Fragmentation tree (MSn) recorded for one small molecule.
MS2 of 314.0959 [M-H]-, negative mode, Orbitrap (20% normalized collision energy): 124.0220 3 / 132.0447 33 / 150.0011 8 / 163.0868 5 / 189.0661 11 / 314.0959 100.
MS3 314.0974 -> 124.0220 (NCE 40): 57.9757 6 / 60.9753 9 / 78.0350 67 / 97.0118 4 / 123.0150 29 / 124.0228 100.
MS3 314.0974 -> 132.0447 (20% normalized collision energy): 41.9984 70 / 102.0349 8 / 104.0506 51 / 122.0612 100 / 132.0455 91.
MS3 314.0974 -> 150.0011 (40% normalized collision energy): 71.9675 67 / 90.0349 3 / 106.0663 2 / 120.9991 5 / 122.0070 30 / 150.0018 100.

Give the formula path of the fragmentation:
C16H16N3O2S- -(C10H10N2O2)-> C6H6NS-
C16H16N3O2S- -(C8H10N2OS)-> C8H6NO-
C16H16N3O2S- -(C9H12N2O)-> C7H4NOS-
Q: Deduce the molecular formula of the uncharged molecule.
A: C16H17N3O2S
Q: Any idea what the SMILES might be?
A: CNC(=O)Cc1ccc(NC(=O)c2cccnc2SC)cc1
